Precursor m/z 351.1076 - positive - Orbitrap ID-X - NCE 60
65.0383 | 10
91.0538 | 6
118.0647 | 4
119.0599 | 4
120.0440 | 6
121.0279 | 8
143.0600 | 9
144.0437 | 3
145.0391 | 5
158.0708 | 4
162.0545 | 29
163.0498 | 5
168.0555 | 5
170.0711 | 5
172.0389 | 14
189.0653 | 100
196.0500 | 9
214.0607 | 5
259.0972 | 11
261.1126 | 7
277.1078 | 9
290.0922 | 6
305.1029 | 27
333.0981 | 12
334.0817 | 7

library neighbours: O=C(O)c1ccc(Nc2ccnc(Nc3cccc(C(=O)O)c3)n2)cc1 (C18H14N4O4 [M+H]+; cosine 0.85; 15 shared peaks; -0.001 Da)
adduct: [M+H]+
formula: C18H14N4O4
precursor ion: C18H15N4O4+
neutral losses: H2O (water) to 333.0981; CH2O2 (formic acid (or H2O + CO)) to 305.1029
rdbe: 14
smiles: O=C(O)c1ccc(Nc2nccc(Nc3cccc(C(=O)O)c3)n2)cc1
